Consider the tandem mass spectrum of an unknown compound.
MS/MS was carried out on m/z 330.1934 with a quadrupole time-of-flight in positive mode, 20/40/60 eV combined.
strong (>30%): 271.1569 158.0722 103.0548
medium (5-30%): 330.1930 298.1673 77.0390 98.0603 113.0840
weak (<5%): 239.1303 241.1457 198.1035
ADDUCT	[M+H]+
NEUTRAL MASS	329.1852
PRECURSOR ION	C17H24N5O2+
NEUTRAL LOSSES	CH4O (methanol) to 298.1673
FORMULA	C17H23N5O2
RDBE	9
SMILES	CNC(=O)C1(COC)CCCN1Cc1cnn(-c2ccccc2)n1
